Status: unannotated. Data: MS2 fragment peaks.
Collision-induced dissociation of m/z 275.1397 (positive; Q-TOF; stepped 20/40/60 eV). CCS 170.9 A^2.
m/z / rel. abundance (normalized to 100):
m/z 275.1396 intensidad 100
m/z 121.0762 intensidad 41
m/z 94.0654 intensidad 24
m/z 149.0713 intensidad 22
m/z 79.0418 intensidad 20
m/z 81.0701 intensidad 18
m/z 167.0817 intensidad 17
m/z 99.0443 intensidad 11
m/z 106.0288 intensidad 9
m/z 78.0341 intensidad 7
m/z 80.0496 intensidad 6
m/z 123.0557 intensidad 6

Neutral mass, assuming [M+H]+: 275.1397 - 1.0073 = 274.1324 Da.
19 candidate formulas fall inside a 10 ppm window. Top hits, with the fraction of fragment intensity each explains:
C8H18N8OS 0.0 ppm, 84%
C15H18N2O3 +2.5 ppm, 100%
C9H19N6O2P +6.2 ppm, 100%
C8H15FN8O2 +8.1 ppm, 100%
Tie-break: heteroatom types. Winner C15H18N2O3 (+2.5 ppm, RDBE 8); runner-up C9H19N6O2P needs more element kinds.
So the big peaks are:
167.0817 C8H11N2O2+, loss of C7H8O
149.0713 C8H9N2O+, loss of C7H10O2
121.0762 C7H9N2+, loss of C8H10O3
106.0288 C6H4NO+, loss of C9H15NO2
99.0443 C5H7O2+, loss of C10H12N2O
94.0654 C6H8N+, loss of C9H11NO3
81.0701 C6H9+, loss of C9H10N2O3
79.0418 C5H5N+, loss of C10H14NO3
78.0341 C5H4N+, loss of C10H15NO3
Record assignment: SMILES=O=C(NCCOC(=O)C1CC=CCC1)c1ccncc1; formula=C15H18N2O3
Isomers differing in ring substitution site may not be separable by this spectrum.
